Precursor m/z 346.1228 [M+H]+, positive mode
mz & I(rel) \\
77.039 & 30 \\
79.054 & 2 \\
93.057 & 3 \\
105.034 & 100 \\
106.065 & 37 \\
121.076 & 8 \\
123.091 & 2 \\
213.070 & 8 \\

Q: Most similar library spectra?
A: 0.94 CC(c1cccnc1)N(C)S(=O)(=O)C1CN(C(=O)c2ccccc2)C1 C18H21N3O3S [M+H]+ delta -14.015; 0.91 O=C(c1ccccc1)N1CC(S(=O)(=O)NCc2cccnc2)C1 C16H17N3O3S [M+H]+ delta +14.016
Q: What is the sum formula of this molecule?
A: C17H19N3O3S
Q: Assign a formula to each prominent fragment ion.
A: 213.070 C9H13N2O2S+, 121.076 C7H9N2+, 106.065 C7H8N+, 105.034 C7H5O+, 77.039 C6H5+
Q: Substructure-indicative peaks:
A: 105.034 = benzoyl; 77.039 = phenyl
Q: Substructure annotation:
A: amide, sulfonamide, benzene ring, pyridine
Q: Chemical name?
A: 1-benzoyl-N-[(6-methylpyridin-3-yl)methyl]azetidine-3-sulfonamide
Q: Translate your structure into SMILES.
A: Cc1ccc(CNS(=O)(=O)C2CN(C(=O)c3ccccc3)C2)cn1
Q: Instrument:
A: Bruker timsTOF Pro 2
Q: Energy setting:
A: 40 eV
Q: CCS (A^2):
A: 175.8
